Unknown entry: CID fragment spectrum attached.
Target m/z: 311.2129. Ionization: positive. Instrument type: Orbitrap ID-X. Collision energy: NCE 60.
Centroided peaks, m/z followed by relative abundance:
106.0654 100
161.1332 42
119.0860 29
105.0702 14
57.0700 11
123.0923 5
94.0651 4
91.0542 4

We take [M+H]+, so the intact neutral weighs 311.2129 - 1.0073 = 310.2056 Da.
Filtering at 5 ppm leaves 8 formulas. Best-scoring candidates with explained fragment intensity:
C17H27FN2O2 -0.1 ppm, 100%
C18H31O2P -1.8 ppm, 48%
C20H26N2O +3.6 ppm, 100%
Rather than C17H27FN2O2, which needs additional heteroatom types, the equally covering C20H26N2O is selected (+3.6 ppm, RDBE 9).
Fragment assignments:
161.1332 C12H17+, loss of C8H10N2O
123.0923 C7H11N2+, loss of C13H16O
119.0860 C9H11+, loss of C11H16N2O
106.0654 C7H8N+, loss of C13H19NO
105.0702 C8H9+, loss of C12H18N2O
94.0651 C6H8N+, loss of C14H19NO
57.0700 C4H9+, loss of C16H18N2O; butyl cation
Interpreted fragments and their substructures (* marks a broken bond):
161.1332 *C(C)c1ccc(CC(C)C)cc1
123.0923 *NCCc1ccccn1
106.0654 *CCc1ccccn1
105.0702 *c1ccc(C(*)C)cc1
ID: c1(C(C)C(=O)NCCc2ccccn2)ccc(CC(C)C)cc1  FORMULA: C20H26N2O
